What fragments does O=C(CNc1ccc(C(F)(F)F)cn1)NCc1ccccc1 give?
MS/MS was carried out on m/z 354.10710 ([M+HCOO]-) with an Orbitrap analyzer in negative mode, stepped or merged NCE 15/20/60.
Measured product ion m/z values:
High	308.10129 [C15H13F3N3O-]
Mid	155.04298 [C7H5F2N2-], 44.99788, 68.99569 [CF3-], 161.03358 [C6H4F3N2-]
Low	146.02267 [C6H3F3N-], 128.03204 [C6H4F2N-], 135.03673 [C7H4FN2-]
